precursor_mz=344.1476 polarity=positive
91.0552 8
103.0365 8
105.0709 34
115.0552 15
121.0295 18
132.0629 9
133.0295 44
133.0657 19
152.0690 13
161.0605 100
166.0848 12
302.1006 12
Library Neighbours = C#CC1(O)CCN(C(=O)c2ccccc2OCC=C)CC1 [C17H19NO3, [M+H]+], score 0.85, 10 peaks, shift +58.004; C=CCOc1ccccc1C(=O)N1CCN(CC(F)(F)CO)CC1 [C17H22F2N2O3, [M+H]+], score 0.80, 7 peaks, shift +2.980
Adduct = [M+H]+
Formula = C17H20F3NO3
Precursor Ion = C17H21F3NO3+
Fragments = 302.1006 C14H15F3NO3+, 152.0690 C6H9F3N+, 115.0552 C6H8FO+
Groups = amide, methoxy, benzene ring, piperidine, trifluoromethyl
Smiles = C=CCOc1ccccc1C(=O)N1CCC(OC)(C(F)(F)F)CC1
Instrument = Bruker timsTOF Pro 2
Collision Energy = 40 eV
Ccs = 172.7
